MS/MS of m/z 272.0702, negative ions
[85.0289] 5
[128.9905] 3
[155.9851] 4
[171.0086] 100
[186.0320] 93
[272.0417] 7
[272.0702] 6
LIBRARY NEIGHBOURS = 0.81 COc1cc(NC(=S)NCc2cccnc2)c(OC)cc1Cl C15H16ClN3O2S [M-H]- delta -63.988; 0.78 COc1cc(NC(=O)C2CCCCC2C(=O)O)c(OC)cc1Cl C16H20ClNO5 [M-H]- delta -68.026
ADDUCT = [M-H]-
CANDIDATE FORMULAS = C9H17ClFNO5 (-1.7 ppm), C11H16FN3S2 (+1.9 ppm), C12H16ClNO4 (+2.5 ppm), C10H18ClF2NOS (+3.3 ppm), C10H21ClFNS2 (-4.8 ppm); 18 CHNOPSFCl formulas within 5 ppm
FORMULA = C12H16ClNO4
FRAGMENTS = 186.0320 C8H9ClNO2-; 85.0289 C4H5O2-
SMILES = COc1cc(NC(=O)CCCO)c(OC)cc1Cl
INSTRUMENT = Orbitrap ID-X
COLLISION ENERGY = NCE 20
